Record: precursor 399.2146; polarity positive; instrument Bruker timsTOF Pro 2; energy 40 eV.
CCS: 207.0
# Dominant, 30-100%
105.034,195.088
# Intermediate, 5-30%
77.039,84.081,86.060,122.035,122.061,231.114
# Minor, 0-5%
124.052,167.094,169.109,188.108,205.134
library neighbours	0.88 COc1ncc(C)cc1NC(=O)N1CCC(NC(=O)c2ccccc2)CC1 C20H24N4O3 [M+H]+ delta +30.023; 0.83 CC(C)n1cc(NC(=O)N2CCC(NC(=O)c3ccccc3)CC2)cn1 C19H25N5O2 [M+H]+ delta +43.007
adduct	[M+H]+
candidate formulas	C20H26N6O3 (+1.7 ppm), C12H27F5N6O3 (+2.1 ppm), C18H31N4O4P (-2.4 ppm), C13H31N6O6P (+7.7 ppm); 79 CHNOPSFCl formulas within 10 ppm
formula	C20H26N6O3
fragments	231.114 C13H15N2O2+; 195.088 C8H11N4O2+; 122.035 C5H4N3O+; 105.034 C7H5O+; 77.039 C6H5+
diagnostic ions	105.034 = benzoyl; 84.081 = tetrahydropyridinium (piperidine type); 77.039 = phenyl
smiles	C1CN(C(=O)Nc2cnn(CC(=O)N(C)C)c2)CCC1NC(=O)c1ccccc1
